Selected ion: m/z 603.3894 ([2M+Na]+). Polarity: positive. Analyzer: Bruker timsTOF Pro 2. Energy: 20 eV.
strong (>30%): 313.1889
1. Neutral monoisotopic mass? 290.1994
2. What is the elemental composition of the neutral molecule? C17H26N2O2
3. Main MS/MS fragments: 313.1889 C17H26N2NaO2+
4. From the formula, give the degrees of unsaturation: 6
